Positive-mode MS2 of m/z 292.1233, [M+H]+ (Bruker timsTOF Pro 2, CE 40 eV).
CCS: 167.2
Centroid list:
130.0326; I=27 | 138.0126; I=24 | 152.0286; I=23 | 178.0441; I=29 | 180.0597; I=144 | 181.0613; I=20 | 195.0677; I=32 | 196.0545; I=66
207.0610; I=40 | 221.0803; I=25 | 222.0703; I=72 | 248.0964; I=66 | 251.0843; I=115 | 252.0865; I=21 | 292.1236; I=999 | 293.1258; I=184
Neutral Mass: 291.1154
Precursor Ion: C13H18N5OS+
Fragments: 251.0843 C10H13N5OS+, 248.0964 C11H14N5S+
Formula: C13H17N5OS
Rdbe: 8
Groups: aniline nitrogen, morpholine, thiazole
Smiles: c1sc(N2CCOCC2)nc1-c1nnc2n1CCCC2
